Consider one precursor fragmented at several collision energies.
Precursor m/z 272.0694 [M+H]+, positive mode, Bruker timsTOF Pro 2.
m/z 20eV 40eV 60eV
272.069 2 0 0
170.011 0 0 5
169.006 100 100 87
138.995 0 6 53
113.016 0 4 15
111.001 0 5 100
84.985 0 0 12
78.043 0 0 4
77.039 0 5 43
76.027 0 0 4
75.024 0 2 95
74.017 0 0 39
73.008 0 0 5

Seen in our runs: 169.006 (C8H6ClO2+) tops the low-energy scan, 111.001 (C6H4Cl+) tops the high-energy scan.
Identify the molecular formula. C12H14ClNO4. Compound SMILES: CN(CCC(=O)O)Cc1cc(Cl)c2c(c1)OCO2.
